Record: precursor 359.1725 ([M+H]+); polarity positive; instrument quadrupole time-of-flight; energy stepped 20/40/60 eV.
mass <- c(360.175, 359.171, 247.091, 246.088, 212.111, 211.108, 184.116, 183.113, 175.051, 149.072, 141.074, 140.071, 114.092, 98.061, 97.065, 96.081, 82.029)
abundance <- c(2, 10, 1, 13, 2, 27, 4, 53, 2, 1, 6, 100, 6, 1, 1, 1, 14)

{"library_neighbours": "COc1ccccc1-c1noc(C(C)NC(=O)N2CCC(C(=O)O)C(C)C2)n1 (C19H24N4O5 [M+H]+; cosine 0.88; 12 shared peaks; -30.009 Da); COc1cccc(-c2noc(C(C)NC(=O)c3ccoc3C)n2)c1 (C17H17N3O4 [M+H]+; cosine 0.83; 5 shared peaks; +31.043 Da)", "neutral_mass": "358.1641", "formula": "C18H22N4O4", "groups": "methoxy; urea; benzene ring; morpholine", "smiles": "O=C(NC(C)c1nc(-c2ccccc2OC)no1)N1CC2CCC(C1)O2", "name": "N-{1-[3-(2-methoxyphenyl)-1,2,4-oxadiazol-5-yl]ethyl}-8-oxa-3-azabicyclo[3.2.1]octane-3-carboxamide"}
